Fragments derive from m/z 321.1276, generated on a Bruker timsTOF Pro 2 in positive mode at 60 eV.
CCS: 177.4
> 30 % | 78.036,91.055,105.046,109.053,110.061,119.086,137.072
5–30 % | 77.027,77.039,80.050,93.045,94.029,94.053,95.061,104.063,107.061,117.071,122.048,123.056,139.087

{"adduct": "[M+H]+", "neutral_mass": "320.1195", "candidate_formulas": "C16H20N2O3S (+2.7 ppm), C21H17FO2 (-2.9 ppm), C13H24N2O3S2 (-7.8 ppm), C12H24Cl2F2N2O (-9.5 ppm); 56 CHNOPSFCl formulas within 10 ppm", "formula": "C16H20N2O3S", "fragments": "137.072 C7H9N2O+; 123.056 C6H7N2O+; 119.086 C9H11+; 110.061 C6H8NO+; 109.053 C6H7NO+; 105.046 C6H5N2+; 91.055 C7H7+; 80.050 C5H6N+", "diagnostic_ions": "91.055 = benzyl/tropylium", "groups": "methoxy, sulfonamide, benzene ring, pyridine", "name": "1-(3,4-dimethylphenyl)-N-[(2-methoxypyridin-4-yl)methyl]methanesulfonamide", "smiles": "COc1cc(CNS(=O)(=O)Cc2ccc(C)c(C)c2)ccn1"}
